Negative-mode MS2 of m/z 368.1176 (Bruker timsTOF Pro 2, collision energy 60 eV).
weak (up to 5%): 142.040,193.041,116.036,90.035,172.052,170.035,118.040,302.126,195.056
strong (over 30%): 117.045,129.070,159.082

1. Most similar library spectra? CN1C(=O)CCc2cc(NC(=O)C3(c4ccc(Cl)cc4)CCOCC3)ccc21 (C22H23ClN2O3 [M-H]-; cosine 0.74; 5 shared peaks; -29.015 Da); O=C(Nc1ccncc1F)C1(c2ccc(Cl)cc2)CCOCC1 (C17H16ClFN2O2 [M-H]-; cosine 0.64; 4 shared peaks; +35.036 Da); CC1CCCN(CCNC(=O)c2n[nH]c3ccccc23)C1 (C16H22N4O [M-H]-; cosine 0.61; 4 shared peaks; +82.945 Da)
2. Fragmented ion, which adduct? [M-H]-
3. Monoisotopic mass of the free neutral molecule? 369.1244
4. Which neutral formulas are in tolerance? C20H20ClN3O2 (+1.3 ppm), C13H16F5N5O2 (+6.7 ppm), C10H23F3N3O6P (-7.5 ppm), C10H24ClN9S2 (-9.7 ppm); 93 CHNOPSFCl formulas within 10 ppm
5. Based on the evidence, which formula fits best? C20H20ClN3O2
6. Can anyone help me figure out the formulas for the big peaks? 159.082 C11H11O-, 142.040 C8H4N3-, 129.070 C10H9-, 117.045 C7H5N2-
7. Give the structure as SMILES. O=C(NCC1(c2ccc(Cl)cc2)CCOCC1)c1cccc2cn[nH]c12
